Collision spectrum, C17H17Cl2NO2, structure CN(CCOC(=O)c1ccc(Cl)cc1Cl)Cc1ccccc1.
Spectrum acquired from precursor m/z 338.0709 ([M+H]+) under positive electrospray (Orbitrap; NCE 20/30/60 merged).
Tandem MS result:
(58.0649 3), (65.0382 2), (91.0539 100), (105.0696 2), (148.1118 36), (172.9554 23), (216.9818 27), (338.0709 34)
